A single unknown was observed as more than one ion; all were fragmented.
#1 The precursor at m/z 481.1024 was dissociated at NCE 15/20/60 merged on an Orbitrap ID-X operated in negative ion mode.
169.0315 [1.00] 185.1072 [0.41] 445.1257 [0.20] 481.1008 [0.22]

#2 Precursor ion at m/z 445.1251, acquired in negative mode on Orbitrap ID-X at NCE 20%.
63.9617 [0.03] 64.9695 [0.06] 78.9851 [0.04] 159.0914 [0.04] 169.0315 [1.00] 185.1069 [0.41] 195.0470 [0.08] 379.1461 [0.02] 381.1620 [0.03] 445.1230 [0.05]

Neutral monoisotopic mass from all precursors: 446.1330 from 481.1024 as [M+Cl]-; 446.1324 from 445.1251 as [M-H]-.
Which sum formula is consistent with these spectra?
C22H26N2O4S2
Assign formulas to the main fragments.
from the [M+Cl]- precursor, 445.1257 C22H25N2O4S2-
Proposed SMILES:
CCc1ccc(S(=O)(=O)C2CS(=O)(=O)CC2NCCc2c[nH]c3ccccc23)cc1
